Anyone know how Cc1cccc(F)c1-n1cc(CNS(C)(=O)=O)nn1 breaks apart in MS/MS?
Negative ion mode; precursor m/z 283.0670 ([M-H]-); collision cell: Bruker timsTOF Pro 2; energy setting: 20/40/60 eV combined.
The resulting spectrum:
strong (>30%): 93.9971 [CH4NO2S-] 147.0492 148.0572
medium (5-30%): 78.9732 [HNO2S-] 128.0507 155.0612 [C10H7N2-] 175.0673 176.0629 [C9H7FN3-]
weak (<5%): 78.9855 [CH3O2S-] 154.0543 157.0771 [C10H9N2-] 183.0685
